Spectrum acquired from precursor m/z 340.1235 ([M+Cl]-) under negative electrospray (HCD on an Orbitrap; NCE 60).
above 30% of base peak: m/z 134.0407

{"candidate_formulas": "C16H20FN3O2 (+0.5 ppm), C11H23F4N3S (-2.6 ppm), C19H19N3O (+4.2 ppm); 13 CHNOPSFCl formulas within 5 ppm", "formula": "C16H20FN3O2", "fragments": "134.0407 C8H5FN-", "smiles": "O=C(NCCCN1CCOCC1)c1cc2cc(F)ccc2[nH]1", "name": "5-fluoro-N-(3-morpholin-4-ylpropyl)-1H-indole-2-carboxamide"}
